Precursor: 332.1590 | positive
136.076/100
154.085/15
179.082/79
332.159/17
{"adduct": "[M+H]+", "neutral_mass": "331.1508", "formula": "C15H20F3N3O2", "smiles": "Cc1ccc(CNC(=O)N2CCCC(C(F)(F)F)C2)c(=O)n1C", "instrument": "Bruker timsTOF Pro 2", "collision_energy": "20 eV", "ccs": "171.5"}
